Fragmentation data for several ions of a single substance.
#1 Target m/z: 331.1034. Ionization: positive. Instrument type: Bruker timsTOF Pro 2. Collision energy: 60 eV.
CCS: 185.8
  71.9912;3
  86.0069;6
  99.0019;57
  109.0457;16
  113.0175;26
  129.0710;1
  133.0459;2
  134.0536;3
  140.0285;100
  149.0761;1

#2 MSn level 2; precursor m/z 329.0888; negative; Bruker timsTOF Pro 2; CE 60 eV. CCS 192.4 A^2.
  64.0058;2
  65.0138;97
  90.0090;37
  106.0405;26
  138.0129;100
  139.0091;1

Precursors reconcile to 330.0961 from 331.1034 as [M+H]+; 330.0961 from 329.0888 as [M-H]-.
{"formula": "C16H15FN4OS", "fragments": "from the [M-H]- precursor, 138.0129 C5H4N3S-, 65.0138 C3HN2-", "smiles": "Cc1nsc(NC(=O)NC2CC(c3ccc(F)cc3)C2)c1C#N"}
